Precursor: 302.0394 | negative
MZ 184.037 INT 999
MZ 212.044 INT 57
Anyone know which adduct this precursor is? [M+HCOO]-. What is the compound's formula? C10H6F3N3O2. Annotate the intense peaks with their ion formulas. 212.044 C9H5F3N3-. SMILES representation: O=C(O)c1cn(-c2cccc(C(F)(F)F)c2)nn1. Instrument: Orbitrap ID-X. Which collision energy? NCE 20%.
